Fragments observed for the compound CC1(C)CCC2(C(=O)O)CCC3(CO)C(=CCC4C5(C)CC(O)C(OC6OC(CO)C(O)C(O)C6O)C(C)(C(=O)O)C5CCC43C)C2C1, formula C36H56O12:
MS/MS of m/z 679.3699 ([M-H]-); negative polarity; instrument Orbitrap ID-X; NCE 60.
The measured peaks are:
strong (>30%): 59.0133 71.0133
medium (5-30%): 85.0290 89.0238 101.0239 113.0239 425.3055
weak (<5%): 95.0132
